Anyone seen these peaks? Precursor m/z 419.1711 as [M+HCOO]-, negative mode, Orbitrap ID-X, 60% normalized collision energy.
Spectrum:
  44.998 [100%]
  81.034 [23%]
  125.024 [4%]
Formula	C21H26O6
Smiles	CC1(C)CCCC2(C)C1C(OC(=O)C=CC=CC=O)C=C1COC(=O)C12O
Name	Ustusolate e
